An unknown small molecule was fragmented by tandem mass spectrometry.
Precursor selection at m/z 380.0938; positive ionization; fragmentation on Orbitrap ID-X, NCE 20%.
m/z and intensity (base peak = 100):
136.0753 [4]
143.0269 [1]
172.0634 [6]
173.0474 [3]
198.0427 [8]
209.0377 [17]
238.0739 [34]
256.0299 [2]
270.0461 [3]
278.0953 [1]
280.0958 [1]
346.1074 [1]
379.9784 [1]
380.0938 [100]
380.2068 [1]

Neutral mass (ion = [M+H]+): 380.0938 - 1.0073 = 379.0865 Da.
Formula: C16H18ClN5O2S, -1.2 ppm, RDBE 10 (one of 69 candidates at 5 ppm).
Fragments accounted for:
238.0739 C11H13ClN3O+, loss of C5H6N2OS
209.0377 C9H9N2O2S+, loss of C7H10ClN3
198.0427 C8H9ClN3O+, loss of C8H10N2OS
172.0634 C7H11ClN3+, loss of C9H8N2O2S
136.0753 C8H10NO+, loss of C8H9ClN4OS
What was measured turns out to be c1nc2n(c(=O)c1C)C(CC(=O)N1CC(Cn3cc(Cl)cn3)C1)CS2, i.e. C16H18ClN5O2S.
